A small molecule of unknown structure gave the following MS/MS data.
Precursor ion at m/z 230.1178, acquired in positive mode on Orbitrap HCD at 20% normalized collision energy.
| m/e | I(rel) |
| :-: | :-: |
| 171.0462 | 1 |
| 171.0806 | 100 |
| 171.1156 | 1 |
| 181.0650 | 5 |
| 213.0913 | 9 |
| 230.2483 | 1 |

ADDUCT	[M+H]+
NEUTRAL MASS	229.1103
PRECURSOR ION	C14H16NO2+
FRAGMENTS	213.0913 C14H13O2+, 181.0650 C13H9O+, 171.0806 C12H11O+
NEUTRAL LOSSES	H3N (ammonia) to 213.0913
FORMULA	C14H15NO2
RDBE	8
GROUPS	ester; methoxy; primary amine; benzene ring
SMILES	c1(C(N)CC(=O)OC)cccc2ccccc12
